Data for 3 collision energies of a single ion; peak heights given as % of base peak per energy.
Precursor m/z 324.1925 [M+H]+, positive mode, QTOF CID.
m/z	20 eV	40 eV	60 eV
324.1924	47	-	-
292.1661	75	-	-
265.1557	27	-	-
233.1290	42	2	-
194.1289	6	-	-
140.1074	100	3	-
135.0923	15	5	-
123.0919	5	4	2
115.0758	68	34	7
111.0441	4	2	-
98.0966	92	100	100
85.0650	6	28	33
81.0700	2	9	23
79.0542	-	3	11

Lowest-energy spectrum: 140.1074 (C8H14NO+) on top. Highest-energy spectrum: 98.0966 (C6H12N+) on top.
Q: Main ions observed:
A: 292.1661 C15H22N3O3+, 265.1557 C14H21N2O3+, 233.1290 C13H17N2O2+, 140.1074 C8H14NO+, 135.0923 C8H11N2+, 115.0758 C6H11O2+, 98.0966 C6H12N+, 85.0650 C5H9O+
Q: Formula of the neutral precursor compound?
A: C16H25N3O4
Q: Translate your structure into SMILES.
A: COC1(c2nc(C3(NC(C)=O)CCCCC3)no2)CCOCC1
